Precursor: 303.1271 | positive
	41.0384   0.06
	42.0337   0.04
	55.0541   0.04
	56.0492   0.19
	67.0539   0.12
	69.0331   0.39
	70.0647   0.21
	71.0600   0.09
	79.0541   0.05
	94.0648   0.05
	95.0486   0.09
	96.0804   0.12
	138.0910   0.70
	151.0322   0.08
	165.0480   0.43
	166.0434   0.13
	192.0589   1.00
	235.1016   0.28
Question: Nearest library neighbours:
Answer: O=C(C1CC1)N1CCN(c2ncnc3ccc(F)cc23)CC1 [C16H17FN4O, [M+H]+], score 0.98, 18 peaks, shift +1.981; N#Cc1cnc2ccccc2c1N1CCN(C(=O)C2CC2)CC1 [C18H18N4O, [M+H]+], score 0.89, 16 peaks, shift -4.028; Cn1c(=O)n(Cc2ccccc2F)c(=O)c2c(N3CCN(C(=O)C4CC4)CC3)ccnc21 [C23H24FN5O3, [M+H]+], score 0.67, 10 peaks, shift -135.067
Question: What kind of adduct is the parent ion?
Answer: [M+H]+
Question: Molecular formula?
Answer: C15H18N4OS
Question: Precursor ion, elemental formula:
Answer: C15H19N4OS+
Question: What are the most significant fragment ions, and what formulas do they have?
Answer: 235.1016 C11H15N4S+, 192.0589 C9H10N3S+, 166.0434 C7H8N3S+, 138.0910 C8H12NO+, 96.0804 C6H10N+, 70.0647 C4H8N+, 69.0331 C4H5O+, 56.0492 C3H6N+
Question: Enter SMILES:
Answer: Cc1csc2c(N3CCN(C(=O)C4CC4)CC3)ncnc12
Question: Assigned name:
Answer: 1-cyclopropanecarbonyl-4-{7-methylthieno[3,2-d]pyrimidin-4-yl}piperazine
Question: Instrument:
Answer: Orbitrap ID-X
Question: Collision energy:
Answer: NCE 60
